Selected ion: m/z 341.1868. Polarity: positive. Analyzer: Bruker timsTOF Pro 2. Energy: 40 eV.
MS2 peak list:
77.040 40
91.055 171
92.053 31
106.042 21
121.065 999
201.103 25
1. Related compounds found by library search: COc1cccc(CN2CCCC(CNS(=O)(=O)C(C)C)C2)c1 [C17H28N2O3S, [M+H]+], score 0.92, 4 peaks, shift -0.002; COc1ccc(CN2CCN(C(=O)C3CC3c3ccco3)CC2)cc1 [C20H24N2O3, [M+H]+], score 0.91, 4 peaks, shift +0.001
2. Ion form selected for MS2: [M+H]+
3. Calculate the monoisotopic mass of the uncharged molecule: 340.1787
4. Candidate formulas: C13H30ClN4O2P (+0.1 ppm), C15H27F3N2OS (-0.3 ppm), C20H24N2O3 (+2.4 ppm), C11H29N6O2PS (-4.4 ppm); 41 CHNOPSFCl formulas within 10 ppm
5. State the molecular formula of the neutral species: C20H24N2O3
6. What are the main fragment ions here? 121.065 C8H9O+, 91.055 C7H7+, 77.040 C6H5+
7. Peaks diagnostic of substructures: 91.055 = benzyl/tropylium, 77.040 = phenyl
8. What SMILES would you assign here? COc1cccc(CN(CC2CCCO2)C(=O)c2ccc(C)cn2)c1
